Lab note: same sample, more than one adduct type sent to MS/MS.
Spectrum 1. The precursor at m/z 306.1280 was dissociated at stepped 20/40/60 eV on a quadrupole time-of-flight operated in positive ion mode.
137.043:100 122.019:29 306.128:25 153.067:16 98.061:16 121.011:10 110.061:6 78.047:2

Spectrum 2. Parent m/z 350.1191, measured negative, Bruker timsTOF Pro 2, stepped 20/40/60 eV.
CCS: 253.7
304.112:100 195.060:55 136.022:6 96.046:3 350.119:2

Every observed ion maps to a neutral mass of 305.1207 from 306.1280 as [M+H]+, 305.1209 from 350.1191 as [M+HCOO]-.
FORMULA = C15H19N3O2S
FRAGMENTS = from the [M+H]+ precursor, 153.067 C7H9N2O2+; 137.043 C8H9S+; 122.019 C7H6S+; 121.011 C7H5S+; 98.061 C5H8NO+
SMILES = CSc1ccc(CNC(=O)NCc2c(C)noc2C)cc1
